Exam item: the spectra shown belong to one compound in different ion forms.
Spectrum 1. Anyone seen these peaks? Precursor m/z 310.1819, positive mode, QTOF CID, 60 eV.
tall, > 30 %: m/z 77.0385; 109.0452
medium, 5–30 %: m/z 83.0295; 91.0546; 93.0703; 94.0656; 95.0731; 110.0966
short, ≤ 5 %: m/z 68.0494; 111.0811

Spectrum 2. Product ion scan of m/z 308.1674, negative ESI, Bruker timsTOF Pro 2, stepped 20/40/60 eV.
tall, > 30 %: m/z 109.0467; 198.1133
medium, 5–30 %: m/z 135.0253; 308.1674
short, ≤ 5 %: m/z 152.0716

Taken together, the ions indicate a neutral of 309.1746 from 310.1819 as [M+H]+; 309.1747 from 308.1674 as [M-H]-.
1. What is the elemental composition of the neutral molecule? C17H24FNO3
2. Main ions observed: from the [M-H]- precursor, 198.1133 C10H16NO3-; 135.0253 C8H4FO-; 109.0467 C7H6F-
3. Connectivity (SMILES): CCOC1CC(O)(CNC(=O)Cc2cccc(F)c2)C1(C)C
4. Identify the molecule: N-[(3-ethoxy-1-hydroxy-2,2-dimethylcyclobutyl)methyl]-2-(3-fluorophenyl)acetamide
